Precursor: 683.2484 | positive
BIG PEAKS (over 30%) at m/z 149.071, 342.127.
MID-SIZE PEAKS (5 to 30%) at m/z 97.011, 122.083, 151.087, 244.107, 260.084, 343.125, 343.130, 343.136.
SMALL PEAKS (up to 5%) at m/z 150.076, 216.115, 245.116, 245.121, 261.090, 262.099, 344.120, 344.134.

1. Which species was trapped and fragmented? [2M+H]+
2. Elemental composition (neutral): C18H19N3O2S
3. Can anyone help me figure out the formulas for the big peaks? 342.127 C18H20N3O2S+; 151.087 C8H11N2O+; 149.071 C8H9N2O+
4. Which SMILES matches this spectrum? CN(C)c1ccc(C(=O)N(Cc2ccco2)Cc2cccs2)cn1
5. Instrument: Bruker timsTOF Pro 2
6. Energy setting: 60 eV
7. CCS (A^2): 257.8
